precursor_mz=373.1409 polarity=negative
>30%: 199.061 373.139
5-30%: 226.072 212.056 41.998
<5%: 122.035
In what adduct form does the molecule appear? [M-H]-. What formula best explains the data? C20H18N6O2. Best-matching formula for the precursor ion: C20H17N6O2-. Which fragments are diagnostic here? 41.998 = cyanate. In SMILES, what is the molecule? Cc1ccc(C)c(NC(=O)Cn2cnc(-c3noc(-c4ccncc4)n3)c2)c1. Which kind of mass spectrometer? Orbitrap ID-X. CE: 20% (normalized).
